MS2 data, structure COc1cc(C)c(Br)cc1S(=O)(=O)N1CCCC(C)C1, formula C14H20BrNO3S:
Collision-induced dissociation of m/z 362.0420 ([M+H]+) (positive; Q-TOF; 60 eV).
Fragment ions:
70.0656 6
77.0392 17
81.0699 5
82.0638 4
84.0809 61
89.0387 48
90.0467 100
91.0544 61
92.0628 35
98.0971 60
105.0347 4
107.0496 6
108.0576 16
155.9576 9
168.9665 40
182.9461 5
183.9500 5
185.9530 6
CCS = 193.0
